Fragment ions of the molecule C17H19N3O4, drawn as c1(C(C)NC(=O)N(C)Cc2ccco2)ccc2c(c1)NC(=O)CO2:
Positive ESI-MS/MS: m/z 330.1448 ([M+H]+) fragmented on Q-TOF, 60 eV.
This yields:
(77.039,8)
(81.034,8)
(91.055,100)
(103.055,24)
(106.066,16)
(118.065,9)
(119.050,59)
(120.054,37)
(120.081,27)
(121.064,8)
(130.065,9)
(131.050,8)
(133.052,10)
(146.060,8)
(148.076,41)
(176.071,25)
